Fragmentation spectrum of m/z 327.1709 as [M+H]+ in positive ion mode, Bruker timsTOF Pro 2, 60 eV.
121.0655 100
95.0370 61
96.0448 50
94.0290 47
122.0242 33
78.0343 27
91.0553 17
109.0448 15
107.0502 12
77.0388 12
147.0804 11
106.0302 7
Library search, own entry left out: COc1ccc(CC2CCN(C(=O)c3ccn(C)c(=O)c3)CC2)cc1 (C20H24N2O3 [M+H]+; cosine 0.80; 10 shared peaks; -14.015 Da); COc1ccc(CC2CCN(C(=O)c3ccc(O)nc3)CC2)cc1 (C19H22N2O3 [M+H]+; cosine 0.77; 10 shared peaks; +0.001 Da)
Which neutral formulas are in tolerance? C19H22N2O3 (+1.8 ppm), C16H26ClF3O (+3.7 ppm), C13H23N6O2P (+4.9 ppm), C19H22F4 (-6.6 ppm); 38 CHNOPSFCl formulas within 10 ppm
Neutral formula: C19H22N2O3
Ion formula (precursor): C19H23N2O3+
Product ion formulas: 122.0242 C6H4NO2+; 121.0655 C8H9O+; 107.0502 C7H7O+; 96.0448 C5H6NO+; 95.0370 C5H5NO+; 94.0290 C5H4NO+; 91.0553 C7H7+; 78.0343 C5H4N+
Groups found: amide, methoxy, benzene ring, pyridine, piperidine
Structure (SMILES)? COc1ccc(CC2CCN(C(=O)c3cc[nH]c(=O)c3)CC2)cc1
